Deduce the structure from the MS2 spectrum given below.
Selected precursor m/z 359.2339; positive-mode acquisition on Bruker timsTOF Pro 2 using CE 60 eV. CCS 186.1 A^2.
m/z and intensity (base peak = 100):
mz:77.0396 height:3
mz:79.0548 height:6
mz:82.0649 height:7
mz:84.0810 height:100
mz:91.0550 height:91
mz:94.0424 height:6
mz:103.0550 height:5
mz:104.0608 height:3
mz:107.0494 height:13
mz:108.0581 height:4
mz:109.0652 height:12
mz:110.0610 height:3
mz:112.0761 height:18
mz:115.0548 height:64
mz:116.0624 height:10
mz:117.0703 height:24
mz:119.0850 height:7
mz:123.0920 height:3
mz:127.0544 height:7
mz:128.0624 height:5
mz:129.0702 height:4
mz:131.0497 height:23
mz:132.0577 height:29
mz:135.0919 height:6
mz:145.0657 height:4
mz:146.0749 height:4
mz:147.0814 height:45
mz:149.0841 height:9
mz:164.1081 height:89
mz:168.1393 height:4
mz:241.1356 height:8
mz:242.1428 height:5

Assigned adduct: [M+H]+. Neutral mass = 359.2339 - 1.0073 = 358.2266 Da.
Mass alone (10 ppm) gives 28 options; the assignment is C21H30N2O3, error +2.7 ppm, RDBE 8.
Main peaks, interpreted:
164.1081 C10H14NO+, loss of C11H17NO2
147.0814 C10H11O+, loss of C11H20N2O2
132.0577 C9H8O+, loss of C12H23N2O2
117.0703 C9H9+, loss of C12H22N2O3
115.0548 C9H7+, loss of C12H24N2O3
91.0550 C7H7+, loss of C14H24N2O3
84.0810 C5H10N+, loss of C16H21NO3; tetrahydropyridinium (piperidine type)
These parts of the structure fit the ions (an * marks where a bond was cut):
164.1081 *NC1(c2cccc(OC)c2)CC1
147.0814 *C1(c2cccc(OC)c2)CC1
132.0577 *Oc1cccc(C2(*)CC2)c1
117.0703 *c1cccc(C2(*)CC2)c1
Final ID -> COc1cccc(C2(NC(=O)C3CCCN(C(=O)C(C)(C)C)C3)CC2)c1 | C21H30N2O3
